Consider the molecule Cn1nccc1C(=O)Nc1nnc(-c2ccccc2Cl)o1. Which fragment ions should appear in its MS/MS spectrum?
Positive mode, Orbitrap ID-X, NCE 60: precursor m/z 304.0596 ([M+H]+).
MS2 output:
54.034; 7%,
69.992; 16%,
109.039; 100% "C5H5N2O+",
118.052; 4% "C7H6N2+",
126.010; 6%,
127.050; 5%,
152.045; 13%,
153.021; 3% "C7H6ClN2+"
